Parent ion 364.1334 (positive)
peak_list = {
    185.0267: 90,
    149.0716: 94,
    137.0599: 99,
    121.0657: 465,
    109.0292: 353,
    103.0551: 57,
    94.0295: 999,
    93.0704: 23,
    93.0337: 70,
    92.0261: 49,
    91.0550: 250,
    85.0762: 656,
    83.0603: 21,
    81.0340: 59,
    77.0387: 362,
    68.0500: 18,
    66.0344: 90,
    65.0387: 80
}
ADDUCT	[M+H]+
NEUTRAL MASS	363.1253
FORMULA	C17H21N3O4S
GROUPS	amide, sulfonamide, benzene ring, piperazine
SMILES	CCOc1ccc(S(=O)(=O)N2CCN(C(=O)c3ccc[nH]3)CC2)cc1
INSTRUMENT	Bruker timsTOF Pro 2
COLLISION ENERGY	60 eV
CCS	184.0
